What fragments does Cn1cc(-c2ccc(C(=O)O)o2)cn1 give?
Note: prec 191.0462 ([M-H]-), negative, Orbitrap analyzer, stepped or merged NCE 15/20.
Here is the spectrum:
over 30%	147.0559
5 to 30%	41.0029 120.0451 132.0327 191.0456
up to 5%	117.0461 146.0481
